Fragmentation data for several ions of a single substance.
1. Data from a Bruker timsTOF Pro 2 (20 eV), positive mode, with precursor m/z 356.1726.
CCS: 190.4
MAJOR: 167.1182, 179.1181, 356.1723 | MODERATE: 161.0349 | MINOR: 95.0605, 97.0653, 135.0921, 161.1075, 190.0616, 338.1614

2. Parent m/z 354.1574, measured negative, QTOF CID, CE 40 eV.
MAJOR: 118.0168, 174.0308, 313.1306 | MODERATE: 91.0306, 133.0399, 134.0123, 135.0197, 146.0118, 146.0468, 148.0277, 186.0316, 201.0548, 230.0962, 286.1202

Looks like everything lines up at 355.1653 from 356.1726 as [M+H]+; 355.1647 from 354.1574 as [M-H]- neutral.
Q: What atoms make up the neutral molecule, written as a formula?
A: C18H21N5O3
Q: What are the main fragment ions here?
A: from the [M-H]- precursor, 313.1306 C16H17N4O3-, 186.0316 C9H4N3O2-, 174.0308 C8H4N3O2-, 133.0399 C7H5N2O-, 91.0306 C5H3N2-
Q: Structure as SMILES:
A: Cc1noc2ncc(C(=O)NCC3CCCOC3c3ccnn3C)cc12
